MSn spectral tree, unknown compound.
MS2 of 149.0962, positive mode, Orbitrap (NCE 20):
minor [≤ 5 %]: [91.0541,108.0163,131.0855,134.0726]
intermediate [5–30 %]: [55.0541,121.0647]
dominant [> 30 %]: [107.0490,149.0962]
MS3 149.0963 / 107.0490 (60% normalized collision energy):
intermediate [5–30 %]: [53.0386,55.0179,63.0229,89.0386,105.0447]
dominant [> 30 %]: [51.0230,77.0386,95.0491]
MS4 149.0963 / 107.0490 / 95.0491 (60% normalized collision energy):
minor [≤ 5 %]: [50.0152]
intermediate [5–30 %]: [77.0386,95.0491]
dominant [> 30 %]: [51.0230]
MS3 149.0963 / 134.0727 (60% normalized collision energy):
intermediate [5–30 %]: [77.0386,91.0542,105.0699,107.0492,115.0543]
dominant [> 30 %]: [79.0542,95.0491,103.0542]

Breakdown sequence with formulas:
C10H13O+, minus C3H6 gives C7H7O+, minus C gives C6H7O+
C10H13O+, minus CH3 gives C9H10O+
Q: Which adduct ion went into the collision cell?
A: [M+H]+
Q: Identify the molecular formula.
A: C10H12O
Q: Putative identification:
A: Nezukone
Q: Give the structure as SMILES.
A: CC(C)c1cccc(=O)cc1
